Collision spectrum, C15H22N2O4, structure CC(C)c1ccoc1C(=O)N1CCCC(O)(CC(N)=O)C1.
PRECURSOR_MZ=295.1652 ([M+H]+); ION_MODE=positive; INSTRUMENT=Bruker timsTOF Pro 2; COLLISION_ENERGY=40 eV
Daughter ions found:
137.060 100 C8H9O2+
109.065 21 C7H9O+
91.055 20 C7H7+
109.029 17 C6H5O2+
81.071 14 C6H9+
119.050 11 C8H7O+
79.055 9 C6H7+
96.081 8 C6H10N+
77.039 6 C6H5+
124.077 3 C7H10NO+
107.050 3 C7H7O+
95.050 3 C6H7O+
93.070 2 C7H9+
82.066 2 C5H8N+
CCS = 167.9
